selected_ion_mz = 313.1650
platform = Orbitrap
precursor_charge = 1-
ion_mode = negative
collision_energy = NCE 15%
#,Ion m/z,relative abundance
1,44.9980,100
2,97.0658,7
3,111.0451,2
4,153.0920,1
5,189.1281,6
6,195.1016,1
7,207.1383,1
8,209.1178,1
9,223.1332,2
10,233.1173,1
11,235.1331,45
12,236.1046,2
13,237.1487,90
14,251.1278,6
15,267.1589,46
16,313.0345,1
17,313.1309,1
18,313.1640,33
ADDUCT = [M+HCOO]-
FRAGMENTS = 267.1589 C15H23O4-; 237.1487 C14H21O3-; 235.1331 C14H19O3-
FORMULA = C15H24O4
NP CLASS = Terpenoids > Sesquiterpenoids > Drimane sesquiterpenoids
GROUPS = ketone, alcohol
SMILES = CC1=CC(=O)C2C(C)(C)C(O)CCC2(C)C1(O)CO
NAME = Ustusol a
REPORTED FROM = Aspergillus ustus
